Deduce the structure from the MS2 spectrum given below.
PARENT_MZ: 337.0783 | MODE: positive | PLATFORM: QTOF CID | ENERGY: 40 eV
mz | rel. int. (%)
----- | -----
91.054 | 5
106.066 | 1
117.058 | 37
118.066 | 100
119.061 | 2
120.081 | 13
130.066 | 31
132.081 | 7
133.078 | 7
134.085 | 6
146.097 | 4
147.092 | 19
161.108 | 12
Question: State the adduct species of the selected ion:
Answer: [M+H]+
Question: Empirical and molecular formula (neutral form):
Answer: C16H17ClN2O2S
Question: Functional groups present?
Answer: tertiary amine, aniline nitrogen, sulfonamide, benzene ring, aryl chloride
Question: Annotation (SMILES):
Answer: CN1CCN(S(=O)(=O)c2cccc(Cl)c2)c2ccccc2C1
